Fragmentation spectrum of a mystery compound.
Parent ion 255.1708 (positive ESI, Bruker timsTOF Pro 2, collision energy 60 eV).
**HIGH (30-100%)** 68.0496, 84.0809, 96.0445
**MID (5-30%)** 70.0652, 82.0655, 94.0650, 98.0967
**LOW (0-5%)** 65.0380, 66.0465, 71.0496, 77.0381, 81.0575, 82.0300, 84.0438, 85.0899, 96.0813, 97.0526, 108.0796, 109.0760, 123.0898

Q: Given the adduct [M+H]+, what is the neutral mass? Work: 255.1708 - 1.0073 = 254.1635 Da.
Elemental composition C13H22N2O3 (+1.9 ppm, RDBE 4), picked from 8 formulas within 10 ppm.
Interpretation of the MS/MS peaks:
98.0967 C6H12N+, loss of C7H11NO3
97.0526 C5H7NO+, loss of C8H16NO2
96.0445 C5H6NO+, loss of C8H17NO2
94.0650 C6H8N+, loss of C7H15NO3
84.0809 C5H10N+, loss of C8H13NO3
82.0655 C5H8N+, loss of C8H15NO3
70.0652 C4H8N+, loss of C9H15NO3
68.0496 C4H6N+, loss of C9H17NO3
65.0380 C5H5+, loss of C8H18N2O3
Substructure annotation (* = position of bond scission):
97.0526 *Cc1cc(C)no1
96.0445 *Cc1cc(C)no1
Verdict: 6-(methoxymethyl)-2,2-dimethyl-4-[(3-methyl-1,2-oxazol-5-yl)methyl]morpholine, formula C13H22N2O3, SMILES COCC1CN(Cc2cc(C)no2)CC(C)(C)O1.
